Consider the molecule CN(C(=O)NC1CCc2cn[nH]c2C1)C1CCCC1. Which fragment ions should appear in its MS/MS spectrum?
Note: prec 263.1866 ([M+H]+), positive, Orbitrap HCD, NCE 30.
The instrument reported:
intense, 30-100% | 121.0758 [C7H9N2+],100.1118 [C6H14N+]
moderate, 5-30% | 164.0818 [C8H10N3O+],143.1178 [C7H15N2O+],126.0911 [C7H12NO+],69.0696 [C5H9+]
faint, 0-5% | 75.0549 [C2H7N2O+],58.0285 [C2H4NO+]
